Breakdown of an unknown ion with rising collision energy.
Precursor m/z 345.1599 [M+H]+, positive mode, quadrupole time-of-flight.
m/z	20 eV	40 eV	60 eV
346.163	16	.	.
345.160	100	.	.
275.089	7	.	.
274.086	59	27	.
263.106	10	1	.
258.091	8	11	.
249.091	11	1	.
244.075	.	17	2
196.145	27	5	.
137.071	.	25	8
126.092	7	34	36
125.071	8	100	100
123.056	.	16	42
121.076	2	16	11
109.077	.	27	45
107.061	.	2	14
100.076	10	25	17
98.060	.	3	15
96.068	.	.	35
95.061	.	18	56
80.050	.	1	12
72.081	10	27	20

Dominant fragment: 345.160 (C14H25N4O4S+) at low energy, 125.071 (C6H9N2O+) at high energy.
Top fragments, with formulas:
274.086 C10H16N3O4S+; 258.091 C10H16N3O3S+; 249.091 C9H17N2O4S+; 244.075 C9H14N3O3S+; 196.145 C10H18N3O+; 137.071 C7H9N2O+; 126.092 C7H12NO+; 125.071 C6H9N2O+
What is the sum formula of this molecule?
C14H24N4O4S
Assigned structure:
C1(S(=O)(=O)NCC2OCCN(CC)C2c2ccnn2C)COC1
